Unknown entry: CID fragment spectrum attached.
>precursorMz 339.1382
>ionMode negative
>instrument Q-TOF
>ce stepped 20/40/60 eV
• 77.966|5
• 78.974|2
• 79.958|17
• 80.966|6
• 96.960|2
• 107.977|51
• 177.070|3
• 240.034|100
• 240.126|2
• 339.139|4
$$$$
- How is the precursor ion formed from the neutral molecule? [M-H]-
- Assign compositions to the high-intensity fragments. 240.034 C10H10NO4S-; 79.958 O3S-; 77.966 NO2S-
- Formula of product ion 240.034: C10H10NO4S-
- Molecular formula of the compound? C16H24N2O4S
- Calc. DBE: 6
- What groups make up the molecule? carboxylic acid; sulfonamide; benzene ring; piperidine
- What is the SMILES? CC1CCCCN1S(=O)(=O)NCC(Cc1ccccc1)C(=O)O
